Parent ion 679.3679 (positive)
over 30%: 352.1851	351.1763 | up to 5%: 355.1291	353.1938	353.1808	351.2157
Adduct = [2M+Na]+
Neutral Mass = 328.1899
Formula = C18H24N4O2
Rdbe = 9
Instrument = Bruker timsTOF Pro 2
Collision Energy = 20 eV
Ccs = 261.1
